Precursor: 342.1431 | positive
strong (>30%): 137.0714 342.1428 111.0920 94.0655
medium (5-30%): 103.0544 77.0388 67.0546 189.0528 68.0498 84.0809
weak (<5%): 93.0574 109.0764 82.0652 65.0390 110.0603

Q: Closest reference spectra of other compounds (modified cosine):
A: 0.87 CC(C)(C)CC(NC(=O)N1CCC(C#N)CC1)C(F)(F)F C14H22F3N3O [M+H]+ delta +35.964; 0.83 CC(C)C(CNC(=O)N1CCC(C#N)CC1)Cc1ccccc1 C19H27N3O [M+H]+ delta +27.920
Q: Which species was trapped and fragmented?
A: [M+H]+
Q: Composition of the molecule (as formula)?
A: C16H18F3N3O2
Q: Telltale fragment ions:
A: 84.0809 = tetrahydropyridinium (piperidine type); 77.0388 = phenyl
Q: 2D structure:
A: N#CC1CCN(C(=O)NCCc2ccc(OC(F)(F)F)cc2)CC1
Q: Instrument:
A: Bruker timsTOF Pro 2
Q: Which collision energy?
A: 20/40/60 eV combined
Q: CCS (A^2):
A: 173.2
